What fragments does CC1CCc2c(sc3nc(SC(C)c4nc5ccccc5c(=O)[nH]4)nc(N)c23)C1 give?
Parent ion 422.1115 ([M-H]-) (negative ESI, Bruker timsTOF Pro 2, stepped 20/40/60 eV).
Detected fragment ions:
160.0523 0.09
164.0538 0.10
171.0565 0.19
174.0137 0.04
177.0128 0.06
190.0574 0.09
203.0279 0.05
216.0609 0.18
250.0486 0.19
388.1236 0.04
389.1310 0.06
422.1117 1.00
